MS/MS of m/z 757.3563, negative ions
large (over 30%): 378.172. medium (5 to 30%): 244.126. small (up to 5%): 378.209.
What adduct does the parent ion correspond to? [2M-H]-. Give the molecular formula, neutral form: C21H22FN5O. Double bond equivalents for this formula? 13. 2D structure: O=C(CCc1cncnc1)N1CCCCC1c1ncc(-c2cccc(F)c2)[nH]1. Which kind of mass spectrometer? Bruker timsTOF Pro 2. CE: 40 eV. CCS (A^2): 274.5.
